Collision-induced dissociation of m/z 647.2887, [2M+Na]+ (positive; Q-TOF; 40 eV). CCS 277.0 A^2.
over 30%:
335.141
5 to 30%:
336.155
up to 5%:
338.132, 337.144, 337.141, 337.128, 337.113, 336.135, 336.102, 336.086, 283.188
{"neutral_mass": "312.1508", "formula": "C15H24N2O3S"}
